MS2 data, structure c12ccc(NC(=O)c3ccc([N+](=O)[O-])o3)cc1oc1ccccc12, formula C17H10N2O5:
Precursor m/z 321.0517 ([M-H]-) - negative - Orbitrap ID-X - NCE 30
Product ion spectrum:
45.993[742]
65.003[632]
82.006[98]
112.004[999]
182.061[48]
274.050[23]
